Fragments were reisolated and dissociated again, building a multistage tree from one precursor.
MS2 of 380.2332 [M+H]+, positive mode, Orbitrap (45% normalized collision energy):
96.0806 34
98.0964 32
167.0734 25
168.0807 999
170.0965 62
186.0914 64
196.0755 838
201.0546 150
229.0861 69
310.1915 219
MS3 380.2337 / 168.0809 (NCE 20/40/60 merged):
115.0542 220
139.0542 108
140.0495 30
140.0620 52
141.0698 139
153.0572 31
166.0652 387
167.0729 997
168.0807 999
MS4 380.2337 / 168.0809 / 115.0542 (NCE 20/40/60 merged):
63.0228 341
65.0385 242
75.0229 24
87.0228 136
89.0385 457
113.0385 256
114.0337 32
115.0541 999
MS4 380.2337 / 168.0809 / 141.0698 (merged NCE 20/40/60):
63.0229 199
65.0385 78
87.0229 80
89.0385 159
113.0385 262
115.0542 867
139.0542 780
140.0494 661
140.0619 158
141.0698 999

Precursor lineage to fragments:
C23H30N3O2+, minus C11H20N2O2 gives C12H10N+, minus C3H3N gives C9H7+
C23H30N3O2+, minus C11H20N2O2 gives C12H10N+, minus CHN gives C11H9+
Q: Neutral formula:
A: C23H29N3O2
Q: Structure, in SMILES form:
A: CC(C)C(=O)NCC1CCCN(C(=O)c2c3c(nc4ccccc24)CCC3)C1
